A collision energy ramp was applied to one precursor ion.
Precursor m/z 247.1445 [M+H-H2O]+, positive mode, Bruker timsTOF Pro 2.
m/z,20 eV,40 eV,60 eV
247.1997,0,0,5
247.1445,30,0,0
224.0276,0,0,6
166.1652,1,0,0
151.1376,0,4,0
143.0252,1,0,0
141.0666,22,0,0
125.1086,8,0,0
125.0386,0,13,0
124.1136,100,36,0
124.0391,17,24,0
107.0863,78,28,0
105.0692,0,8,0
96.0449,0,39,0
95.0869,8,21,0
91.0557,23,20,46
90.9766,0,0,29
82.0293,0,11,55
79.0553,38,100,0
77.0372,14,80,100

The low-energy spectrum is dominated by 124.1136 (C8H14N+), the high-energy spectrum by 77.0372 (C6H5+).
Fragments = 141.0666 C6H9N2O2+, 124.1136 C8H14N+, 124.0391 C6H6NO2+, 107.0863 C8H11+, 96.0449 C5H6NO+, 95.0869 C7H11+, 91.0557 C7H7+, 82.0293 C4H4NO+
Formula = C14H20N2O3
Smiles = Cc1cc(CC(=O)N2CCC(O)CC23CCC3)on1
